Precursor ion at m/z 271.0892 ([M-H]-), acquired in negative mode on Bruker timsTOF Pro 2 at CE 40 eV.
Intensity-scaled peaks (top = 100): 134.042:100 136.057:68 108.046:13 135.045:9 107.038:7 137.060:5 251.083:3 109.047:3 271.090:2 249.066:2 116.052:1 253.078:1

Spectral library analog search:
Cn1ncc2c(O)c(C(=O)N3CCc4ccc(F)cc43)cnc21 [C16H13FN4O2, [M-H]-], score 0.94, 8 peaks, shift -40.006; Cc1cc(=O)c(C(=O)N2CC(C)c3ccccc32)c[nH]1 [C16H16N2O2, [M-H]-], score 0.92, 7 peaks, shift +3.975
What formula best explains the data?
C15H13FN2O2
Which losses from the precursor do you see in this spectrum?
FH (hydrogen fluoride) to 251.083
Which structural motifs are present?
amide; benzene ring; pyridine; aryl fluoride
Deduced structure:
Cc1cc(=O)c(C(=O)N2CCc3ccc(F)cc32)c[nH]1
